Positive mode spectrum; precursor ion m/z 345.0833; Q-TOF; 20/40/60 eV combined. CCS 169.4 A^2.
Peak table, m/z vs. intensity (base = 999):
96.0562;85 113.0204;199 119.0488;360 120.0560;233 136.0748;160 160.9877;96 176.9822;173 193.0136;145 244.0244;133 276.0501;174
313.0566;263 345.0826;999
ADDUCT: [M+H]+
NEUTRAL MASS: 344.0755
FRAGMENTS: 313.0566 C12H11F2N4O2S+, 276.0501 C11H12F2NO3S+, 176.9822 C6H3F2O2S+, 120.0560 C6H6N3+, 113.0204 C6H3F2+
NEUTRAL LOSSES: CH4O (methanol) to 313.0566
FORMULA: C13H14F2N4O3S
GROUPS: methoxy; sulfonamide; benzene ring; pyrrolidine; aryl fluoride
SMILES: C1(OC)CC(c2ncn[nH]2)N(S(=O)(=O)c2cccc(F)c2F)C1
